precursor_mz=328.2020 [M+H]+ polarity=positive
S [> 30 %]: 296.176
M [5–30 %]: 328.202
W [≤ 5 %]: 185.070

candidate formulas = C19H25N3O2 (+0.1 ppm), C9H23F2N9O2 (+1.4 ppm), C11H29N5O4S (+2.1 ppm), C13H31Cl2N5 (-2.8 ppm), C16H26FN3O3 (-3.4 ppm); 14 CHNOPSFCl formulas within 5 ppm
formula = C19H25N3O2
fragments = 296.176 C18H22N3O+; 185.070 C11H9N2O+
smiles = COCc1c(C(=O)N2CC(C)CC(C)C2)cnn1-c1ccccc1
instrument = Orbitrap ID-X
collision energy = NCE 20%
